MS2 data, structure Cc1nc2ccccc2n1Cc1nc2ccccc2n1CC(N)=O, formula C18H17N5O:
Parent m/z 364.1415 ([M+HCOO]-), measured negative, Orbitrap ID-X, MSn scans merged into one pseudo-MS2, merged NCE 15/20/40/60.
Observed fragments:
strong (>30%): 41.998 318.136
medium (5-30%): 131.061 275.130 44.998 130.054
weak (<5%): 102.035
